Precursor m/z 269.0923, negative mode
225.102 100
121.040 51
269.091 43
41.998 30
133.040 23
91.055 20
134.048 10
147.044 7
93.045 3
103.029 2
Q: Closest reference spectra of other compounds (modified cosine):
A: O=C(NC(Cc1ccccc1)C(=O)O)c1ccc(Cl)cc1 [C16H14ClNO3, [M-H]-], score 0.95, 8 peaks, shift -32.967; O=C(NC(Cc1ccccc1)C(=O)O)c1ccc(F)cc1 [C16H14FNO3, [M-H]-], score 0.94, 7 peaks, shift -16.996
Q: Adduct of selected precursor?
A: [M-H]-
Q: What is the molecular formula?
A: C15H14N2O3
Q: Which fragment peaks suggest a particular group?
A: 41.998 = cyanate
Q: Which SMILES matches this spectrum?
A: O=C(NC(Cc1ccccc1)C(=O)O)c1cccnc1
Q: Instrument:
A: Orbitrap ID-X
Q: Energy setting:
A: NCE 20/30/60 merged
